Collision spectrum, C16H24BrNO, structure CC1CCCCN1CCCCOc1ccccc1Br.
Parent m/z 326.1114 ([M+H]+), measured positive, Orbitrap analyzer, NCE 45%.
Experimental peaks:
55.054 [671] [C4H7+]; 72.081 [29] [C4H10N+]; 78.046 [32] [C6H6+]; 83.085 [32] [C6H11+]; 84.081 [168] [C5H10N+]; 98.096 [23] [C6H12N+]; 100.112 [68] [C6H14N+]; 112.112 [557] [C7H14N+]; 126.128 [34] [C8H16N+]; 133.065 [114] [C9H9O+]; 140.143 [221] [C9H18N+]; 148.088 [579] [C10H12O+]; 154.159 [136] [C10H20N+]; 156.965 [100] [C6H6Br+]; 184.960 [999] [C7H6BrO+]; 227.007 [150] [C10H12BrO+]; 326.112 [526] [C16H25BrNO+]
